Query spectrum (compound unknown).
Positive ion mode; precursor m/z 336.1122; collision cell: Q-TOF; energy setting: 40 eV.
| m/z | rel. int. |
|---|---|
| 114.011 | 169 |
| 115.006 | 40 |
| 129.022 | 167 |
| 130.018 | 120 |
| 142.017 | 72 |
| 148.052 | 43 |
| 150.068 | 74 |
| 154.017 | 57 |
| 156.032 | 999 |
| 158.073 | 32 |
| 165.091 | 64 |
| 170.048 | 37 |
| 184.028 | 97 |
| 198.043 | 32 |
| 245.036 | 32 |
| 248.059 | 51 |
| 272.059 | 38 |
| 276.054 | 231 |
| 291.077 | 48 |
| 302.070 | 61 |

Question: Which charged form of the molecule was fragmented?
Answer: [M+H]+
Question: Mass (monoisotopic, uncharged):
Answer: 335.1037
Question: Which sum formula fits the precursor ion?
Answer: C16H19ClN3O3+
Question: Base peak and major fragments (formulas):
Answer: 302.070 C15H13ClN3O2+, 276.054 C13H11ClN3O2+, 184.028 C7H7ClN3O+, 165.091 C10H13O2+, 156.032 C6H7ClN3+, 154.017 C6H5ClN3+, 142.017 C5H5ClN3+, 130.018 C4H5ClN3+
Question: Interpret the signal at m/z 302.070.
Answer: C15H13ClN3O2+
Question: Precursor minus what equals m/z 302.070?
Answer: CH6O
Question: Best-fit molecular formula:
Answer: C16H18ClN3O3
Question: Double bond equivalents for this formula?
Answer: 9
Question: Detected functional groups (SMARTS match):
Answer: methoxy, aniline nitrogen, benzene ring, morpholine, pyrimidine, aryl chloride
Question: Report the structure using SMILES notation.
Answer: COc1ccc(C2CN(c3ncc(Cl)cn3)CCO2)cc1OC
